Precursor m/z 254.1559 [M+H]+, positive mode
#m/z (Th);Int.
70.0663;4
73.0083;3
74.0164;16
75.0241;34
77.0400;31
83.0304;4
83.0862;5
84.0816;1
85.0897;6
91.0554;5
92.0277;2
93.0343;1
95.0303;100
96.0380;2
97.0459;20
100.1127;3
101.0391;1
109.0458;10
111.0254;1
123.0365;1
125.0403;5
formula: C14H20FNO2
fragments: 109.0458 C7H6F+, 97.0459 C6H6F+, 95.0303 C6H4F+
groups: amide, benzene ring, aryl fluoride
name: N-[1-(2-fluorophenoxy)-3,3-dimethylbutan-2-yl]acetamide
smiles: CC(=O)NC(COc1ccccc1F)C(C)(C)C
instrument: Bruker timsTOF Pro 2
collision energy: 60 eV
ccs: 159.3
